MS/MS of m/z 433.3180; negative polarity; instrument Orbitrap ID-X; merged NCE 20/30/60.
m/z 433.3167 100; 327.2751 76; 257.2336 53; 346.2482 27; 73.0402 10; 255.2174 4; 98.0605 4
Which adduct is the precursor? [M-H]-. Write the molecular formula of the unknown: C24H42N4O3. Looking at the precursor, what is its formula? C24H41N4O3-. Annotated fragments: 327.2751 C17H35N4O2-, 257.2336 C13H29N4O-, 98.0605 C5H8NO-. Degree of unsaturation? 6. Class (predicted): Carboxylic acids and derivatives / Amino acids, peptides, and analogues. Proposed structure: CCCC(=O)NC(Cc1ccc(O)cc1)C(=O)NCCCCCCCNCCCCN. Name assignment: Philanthotoxin-74.
